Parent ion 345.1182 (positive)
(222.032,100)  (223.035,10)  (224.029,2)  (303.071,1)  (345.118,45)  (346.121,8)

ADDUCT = [M+H]+
CANDIDATE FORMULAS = C16H19ClF2N2O2 (+1.8 ppm), C16H24O4S2 (-2.0 ppm), C18H26Cl2S (-6.7 ppm); 81 CHNOPSFCl formulas within 10 ppm
FORMULA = C16H19ClF2N2O2
FRAGMENTS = 222.032 C11H9ClNO2+
SMILES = CCCN(CC(F)F)C(=O)c1cc(N2CCCC2=O)ccc1Cl
INSTRUMENT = Bruker timsTOF Pro 2
COLLISION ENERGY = 20 eV
CCS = 174.8
